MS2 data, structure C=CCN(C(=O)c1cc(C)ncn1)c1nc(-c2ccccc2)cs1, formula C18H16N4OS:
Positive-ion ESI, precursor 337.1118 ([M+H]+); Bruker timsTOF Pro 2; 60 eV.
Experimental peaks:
strong (>30%): 91.0548 94.0532 [C5H6N2+] 134.0191 135.0267 203.0276 [C10H7N2OS+]
medium (5-30%): 133.0767 148.0229 176.0171
Collision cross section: 178.8
